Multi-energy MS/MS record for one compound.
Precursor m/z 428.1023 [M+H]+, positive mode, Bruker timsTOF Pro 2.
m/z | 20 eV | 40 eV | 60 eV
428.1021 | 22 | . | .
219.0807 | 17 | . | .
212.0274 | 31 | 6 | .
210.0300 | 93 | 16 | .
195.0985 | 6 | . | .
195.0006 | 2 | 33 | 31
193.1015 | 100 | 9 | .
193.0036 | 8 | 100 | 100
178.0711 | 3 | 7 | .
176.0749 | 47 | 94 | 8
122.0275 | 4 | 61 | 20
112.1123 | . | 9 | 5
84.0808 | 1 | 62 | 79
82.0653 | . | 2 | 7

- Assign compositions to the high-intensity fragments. 176.0749 C7H14NO2S+, 122.0275 C3H8NO2S+, 84.0808 C5H10N+
- Molecular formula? C16H21ClF3N3O3S
- Translate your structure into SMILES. CCS(=O)(=O)N1CCC(NC(=O)NCc2ccc(C(F)(F)F)cc2Cl)CC1
